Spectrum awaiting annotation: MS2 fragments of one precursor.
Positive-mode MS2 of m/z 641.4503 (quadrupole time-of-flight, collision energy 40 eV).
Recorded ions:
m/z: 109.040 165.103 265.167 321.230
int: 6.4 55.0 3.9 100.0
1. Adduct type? [2M+H]+
2. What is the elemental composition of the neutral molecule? C17H28N4O2
3. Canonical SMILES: Cc1nn(C(C)(C)C)cc1C(=O)N1CCN(C)C2(CCOC2)C1
4. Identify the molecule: 9-(1-tert-butyl-3-methyl-1H-pyrazole-4-carbonyl)-6-methyl-2-oxa-6,9-diazaspiro[4.5]decane
